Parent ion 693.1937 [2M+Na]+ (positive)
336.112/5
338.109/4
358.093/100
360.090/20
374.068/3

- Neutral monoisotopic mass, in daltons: 335.1037
- Which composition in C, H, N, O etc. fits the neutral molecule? C16H18ClN3O3
- Which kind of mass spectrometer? Bruker timsTOF Pro 2
- Energy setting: 20 eV
- CCS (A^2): 242.4
